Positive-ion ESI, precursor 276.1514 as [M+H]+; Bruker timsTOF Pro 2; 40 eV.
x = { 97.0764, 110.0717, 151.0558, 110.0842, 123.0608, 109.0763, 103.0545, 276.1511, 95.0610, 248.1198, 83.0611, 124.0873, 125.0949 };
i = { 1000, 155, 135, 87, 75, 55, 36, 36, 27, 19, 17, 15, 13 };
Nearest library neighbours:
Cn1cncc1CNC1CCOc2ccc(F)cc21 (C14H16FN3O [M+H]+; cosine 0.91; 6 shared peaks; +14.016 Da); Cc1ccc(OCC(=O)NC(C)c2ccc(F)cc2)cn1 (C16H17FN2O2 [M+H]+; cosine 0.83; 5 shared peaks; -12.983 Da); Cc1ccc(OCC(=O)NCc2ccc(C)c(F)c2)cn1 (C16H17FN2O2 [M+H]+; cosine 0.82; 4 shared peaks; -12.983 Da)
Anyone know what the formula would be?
C15H18FN3O
Assigned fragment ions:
151.0558 C9H8FO+; 123.0608 C8H8F+; 110.0842 C6H10N2+; 110.0717 C5H8N3+; 97.0764 C5H9N2+
Proposed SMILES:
c1cc2c(cc1F)C(NCc1cnc(C)n1C)CCO2
